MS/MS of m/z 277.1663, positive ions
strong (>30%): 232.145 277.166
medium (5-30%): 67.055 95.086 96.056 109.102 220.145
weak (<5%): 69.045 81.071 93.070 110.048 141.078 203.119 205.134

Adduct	[M+H]+
Formula	C14H20N4O2
Smiles	NC(=O)Cn1cc(NC(=O)CC2CC3CCC2C3)cn1
Instrument	Bruker timsTOF Pro 2
Collision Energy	stepped 20/40/60 eV
Ccs	176.5
